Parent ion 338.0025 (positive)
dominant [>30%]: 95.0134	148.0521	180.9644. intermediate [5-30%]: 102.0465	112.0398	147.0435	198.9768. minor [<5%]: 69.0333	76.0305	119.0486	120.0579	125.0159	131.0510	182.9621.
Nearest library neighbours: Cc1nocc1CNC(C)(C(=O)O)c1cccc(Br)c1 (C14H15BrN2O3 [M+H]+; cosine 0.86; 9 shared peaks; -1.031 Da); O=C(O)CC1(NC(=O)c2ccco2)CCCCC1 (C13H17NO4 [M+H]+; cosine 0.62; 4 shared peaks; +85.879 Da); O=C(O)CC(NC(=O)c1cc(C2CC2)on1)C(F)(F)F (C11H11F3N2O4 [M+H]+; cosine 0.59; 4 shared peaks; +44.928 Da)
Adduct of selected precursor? [M+H]+
Chemical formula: C14H12BrNO4
Note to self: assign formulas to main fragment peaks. 180.9644 C8H6Br+, 148.0521 C9H8O2+, 112.0398 C5H6NO2+, 102.0465 C8H6+, 95.0134 C5H3O2+
Substructures: carboxylic acid, amide, benzene ring, furan, aryl bromide
Elucidated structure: CC(NC(=O)c1ccco1)(C(=O)O)c1cccc(Br)c1
Instrument: Bruker timsTOF Pro 2
Energy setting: 40 eV
CCS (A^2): 237.9
